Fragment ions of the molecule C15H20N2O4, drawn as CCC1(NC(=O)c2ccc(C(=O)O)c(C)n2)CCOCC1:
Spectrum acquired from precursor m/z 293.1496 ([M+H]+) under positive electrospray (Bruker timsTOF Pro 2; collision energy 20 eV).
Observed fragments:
95.086 ... 3
113.097 ... 5
136.040 ... 6
164.035 ... 14
181.062 ... 100
Ion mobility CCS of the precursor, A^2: 169.8
